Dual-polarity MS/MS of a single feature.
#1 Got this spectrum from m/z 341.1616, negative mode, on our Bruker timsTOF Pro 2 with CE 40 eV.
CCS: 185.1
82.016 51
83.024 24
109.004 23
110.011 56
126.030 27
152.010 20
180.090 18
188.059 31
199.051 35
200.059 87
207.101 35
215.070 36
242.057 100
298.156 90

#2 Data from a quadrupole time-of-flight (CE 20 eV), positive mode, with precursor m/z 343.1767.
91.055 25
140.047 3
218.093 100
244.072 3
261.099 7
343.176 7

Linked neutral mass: 342.1689 from 341.1616 as [M-H]-, 342.1694 from 343.1767 as [M+H]+
Formula	C18H22N4O3
Fragments	from the [M+H]+ precursor, 261.099 C12H13N4O3+; 244.072 C12H10N3O3+; 218.093 C11H12N3O2+; 91.055 C7H7+
Smiles	C1CCCCC1N(Cc1ccccc1)C(=O)c1[nH]c(=O)[nH]c(=O)c1N
